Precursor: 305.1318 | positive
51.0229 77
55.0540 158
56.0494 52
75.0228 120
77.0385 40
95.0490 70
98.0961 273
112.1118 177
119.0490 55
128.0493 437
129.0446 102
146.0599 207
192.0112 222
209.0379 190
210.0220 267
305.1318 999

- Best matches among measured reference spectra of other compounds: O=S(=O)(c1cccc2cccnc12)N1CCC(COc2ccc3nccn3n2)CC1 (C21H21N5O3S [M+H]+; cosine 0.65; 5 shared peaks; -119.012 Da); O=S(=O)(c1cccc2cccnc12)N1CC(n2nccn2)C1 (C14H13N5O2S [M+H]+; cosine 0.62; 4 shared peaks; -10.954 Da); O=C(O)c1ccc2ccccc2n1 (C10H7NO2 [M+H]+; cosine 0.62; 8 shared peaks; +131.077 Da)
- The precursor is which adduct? [M+H]+
- Candidate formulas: C16H20N2O2S (-0.1 ppm), C8H22ClFN6OS (-1.0 ppm), C16H17F5 (-1.7 ppm), C11H23F3N2S2 (-3.1 ppm); 23 CHNOPSFCl formulas within 5 ppm
- Candidate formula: C16H20N2O2S
- List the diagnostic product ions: 77.0385 = phenyl
- SMILES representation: CC1CCCC(C)N1S(=O)(=O)c1cccc2cccnc12
- Which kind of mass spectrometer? Orbitrap ID-X, MSn scans merged into one pseudo-MS2
- Which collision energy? NCE 20/40/45/60 merged
